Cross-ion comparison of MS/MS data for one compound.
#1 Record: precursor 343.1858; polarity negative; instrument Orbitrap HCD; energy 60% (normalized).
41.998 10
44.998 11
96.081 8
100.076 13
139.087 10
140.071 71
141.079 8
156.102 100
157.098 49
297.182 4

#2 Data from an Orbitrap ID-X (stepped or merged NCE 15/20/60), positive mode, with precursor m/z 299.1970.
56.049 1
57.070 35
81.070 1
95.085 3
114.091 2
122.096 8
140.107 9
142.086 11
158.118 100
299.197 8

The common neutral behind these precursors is 298.1876 from 343.1858 as [M+HCOO]-, 298.1897 from 299.1970 as [M+H]+.
- Elemental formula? C15H26N2O4
- Write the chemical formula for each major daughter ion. from the [M+HCOO]- precursor, 157.098 C7H13N2O2-, 156.102 C8H14NO2-, 140.071 C7H10NO2-, 100.076 C5H10NO-, 44.998 CHO2-
- Deduced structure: CC(C)(C)C(=O)NCC(=O)N1CCC(CCC(=O)O)CC1
